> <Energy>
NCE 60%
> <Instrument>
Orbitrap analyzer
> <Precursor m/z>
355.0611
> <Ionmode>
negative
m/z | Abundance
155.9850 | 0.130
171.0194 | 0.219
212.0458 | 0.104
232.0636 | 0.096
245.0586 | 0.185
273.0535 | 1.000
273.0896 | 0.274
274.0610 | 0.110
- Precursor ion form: [M-H]-
- Formula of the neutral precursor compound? C17H13ClN4O3
- Moieties: amide; nitro; benzene ring; pyrazole; aryl chloride
- Propose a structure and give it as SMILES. Cc1cc(NC(=O)c2cc([N+](=O)[O-])ccc2Cl)n(-c2ccccc2)n1
